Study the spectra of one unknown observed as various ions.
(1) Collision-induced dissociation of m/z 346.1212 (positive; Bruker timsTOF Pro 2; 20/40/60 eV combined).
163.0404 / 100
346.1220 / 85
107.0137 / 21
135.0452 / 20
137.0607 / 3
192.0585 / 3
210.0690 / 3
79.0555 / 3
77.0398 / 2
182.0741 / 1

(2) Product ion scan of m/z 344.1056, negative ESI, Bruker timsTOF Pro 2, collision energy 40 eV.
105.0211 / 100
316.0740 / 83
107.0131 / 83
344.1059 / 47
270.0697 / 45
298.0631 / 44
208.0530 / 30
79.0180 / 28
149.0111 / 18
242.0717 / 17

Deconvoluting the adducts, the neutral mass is 345.1139 from 346.1212 as [M+H]+; 345.1129 from 344.1056 as [M-H]-.
1. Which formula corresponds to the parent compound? C19H20ClNO3
2. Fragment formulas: from the [M+H]+ precursor, 192.0585 C11H11ClN+; 163.0404 C9H7O3+; 137.0607 C8H9O2+; 135.0452 C8H7O2+; 107.0137 C6H3O2+
3. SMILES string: CCc1ccc(Cl)c(CC)c1NC(=O)c1ccc2c(c1)OCCO2
